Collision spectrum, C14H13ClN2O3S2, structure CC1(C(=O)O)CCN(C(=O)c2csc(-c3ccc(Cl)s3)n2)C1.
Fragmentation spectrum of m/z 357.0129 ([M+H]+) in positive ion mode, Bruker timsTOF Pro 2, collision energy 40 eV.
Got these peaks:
intense [> 30 %]: 155.968 / 227.934 [C8H3ClNOS2+]
moderate [5–30 %]: 199.940 [C7H3ClNS2+] / 245.945
